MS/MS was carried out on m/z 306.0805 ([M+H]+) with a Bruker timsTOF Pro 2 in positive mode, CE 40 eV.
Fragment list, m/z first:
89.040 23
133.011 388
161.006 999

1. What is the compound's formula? C15H15NO4S
2. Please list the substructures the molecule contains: carboxylic acid, amide, benzene ring, morpholine, thiophene
3. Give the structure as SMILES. O=C(O)CC1COCCN1C(=O)c1ccc2sccc2c1
